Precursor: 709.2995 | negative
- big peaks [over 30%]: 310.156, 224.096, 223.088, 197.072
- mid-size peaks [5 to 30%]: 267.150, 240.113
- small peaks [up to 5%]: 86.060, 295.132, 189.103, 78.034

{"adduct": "[2M-H]-", "formula": "C19H21N3O4", "fragments": "310.156 C18H20N3O2-, 240.113 C14H14N3O-, 223.088 C14H11N2O-, 197.072 C12H9N2O-", "smiles": "CC(NC(=O)C(C)(C)C(=O)O)c1ccc(NC(=O)c2ccncc2)cc1", "instrument": "Bruker timsTOF Pro 2", "collision_energy": "60 eV", "ccs": "257.5"}
